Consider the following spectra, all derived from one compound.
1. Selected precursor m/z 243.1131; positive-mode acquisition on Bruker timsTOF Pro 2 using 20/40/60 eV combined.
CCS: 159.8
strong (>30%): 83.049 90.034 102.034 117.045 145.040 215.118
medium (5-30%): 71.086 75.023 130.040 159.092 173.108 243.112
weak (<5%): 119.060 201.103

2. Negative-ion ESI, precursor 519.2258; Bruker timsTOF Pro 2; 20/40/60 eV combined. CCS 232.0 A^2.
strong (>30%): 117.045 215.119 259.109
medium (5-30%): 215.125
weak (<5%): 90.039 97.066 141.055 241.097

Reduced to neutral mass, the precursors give 260.1164 from 243.1131 as [M+H-H2O]+, 260.1165 from 519.2258 as [2M-H]-.
FORMULA	C14H16N2O3
FRAGMENTS	from the [M+H-H2O]+ precursor, 215.118 C13H15N2O+, 145.040 C8H5N2O+, 117.045 C7H5N2+, 102.034 C7H4N+, 90.034 C6H4N+
SMILES	CC(C)(CC(=O)O)CC(=O)Nc1cccc(C#N)c1
